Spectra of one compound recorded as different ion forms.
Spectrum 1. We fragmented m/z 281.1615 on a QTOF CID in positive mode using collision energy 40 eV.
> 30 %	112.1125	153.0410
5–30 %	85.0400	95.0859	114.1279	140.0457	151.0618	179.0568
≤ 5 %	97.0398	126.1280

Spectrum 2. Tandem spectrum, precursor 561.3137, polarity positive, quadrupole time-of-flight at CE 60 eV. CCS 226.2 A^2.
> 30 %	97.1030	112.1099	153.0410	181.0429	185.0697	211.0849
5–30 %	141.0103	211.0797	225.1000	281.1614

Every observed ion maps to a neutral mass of 280.1542 from 281.1615 as [M+H]+; 280.1532 from 561.3137 as [2M+H]+.
1. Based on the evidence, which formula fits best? C13H20N4O3
2. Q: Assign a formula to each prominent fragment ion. from the [M+H]+ precursor, 179.0568 C7H7N4O2+, 153.0410 C5H5N4O2+, 151.0618 C6H7N4O+, 140.0457 C5H6N3O2+, 112.1125 C7H14N+
3. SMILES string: COC(=O)c1cn(CC(=O)N2C(C)CCCC2C)nn1
